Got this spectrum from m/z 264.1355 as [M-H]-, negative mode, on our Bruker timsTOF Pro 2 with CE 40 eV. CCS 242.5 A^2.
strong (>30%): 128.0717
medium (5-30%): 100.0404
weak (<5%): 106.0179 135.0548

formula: C13H19N3O3
precursor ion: C13H18N3O3-
fragments: 128.0717 C6H10NO2-; 106.0179 C5H2N2O-; 100.0404 C4H6NO2-
smiles: CCn1ccc(CC(=O)N(CC(=O)O)C2CCC2)n1
